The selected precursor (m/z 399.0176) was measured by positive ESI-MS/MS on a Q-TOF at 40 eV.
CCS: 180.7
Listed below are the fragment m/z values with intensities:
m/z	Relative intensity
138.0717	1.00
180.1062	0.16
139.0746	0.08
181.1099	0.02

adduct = [M+H]+
formula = C16H16BrFN2O2S
fragments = 180.1062 C10H13FN2+, 138.0717 C8H9FN+
smiles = O=S(=O)(c1cccc(Br)c1)N1CCN(c2ccc(F)cc2)CC1
name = 1-(3-bromobenzenesulfonyl)-4-(4-fluorophenyl)piperazine
